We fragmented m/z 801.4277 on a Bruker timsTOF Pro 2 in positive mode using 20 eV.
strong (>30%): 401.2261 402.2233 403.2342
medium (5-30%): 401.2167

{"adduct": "[2M+H]+", "neutral_mass": "400.2111", "formula": "C21H28N4O4", "precursor_ion": "C42H57N8O8+"}
